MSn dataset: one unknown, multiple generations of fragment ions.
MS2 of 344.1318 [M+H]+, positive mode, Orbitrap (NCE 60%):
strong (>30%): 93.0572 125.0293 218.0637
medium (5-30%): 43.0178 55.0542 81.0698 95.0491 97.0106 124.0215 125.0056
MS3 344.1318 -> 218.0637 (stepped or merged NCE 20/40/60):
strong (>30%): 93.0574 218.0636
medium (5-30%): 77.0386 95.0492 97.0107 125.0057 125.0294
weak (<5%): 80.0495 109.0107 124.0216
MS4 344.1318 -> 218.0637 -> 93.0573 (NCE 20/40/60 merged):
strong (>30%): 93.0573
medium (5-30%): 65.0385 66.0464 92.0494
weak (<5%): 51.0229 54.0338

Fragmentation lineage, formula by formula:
C19H22NO3S+ -(C7H10O2)-> C12H12NOS+
Question: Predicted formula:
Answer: C19H21NO3S
Question: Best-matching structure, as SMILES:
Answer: O=C(N=S(=O)(c1ccccc1)c1ccccc1)C1CCOC(C)C1
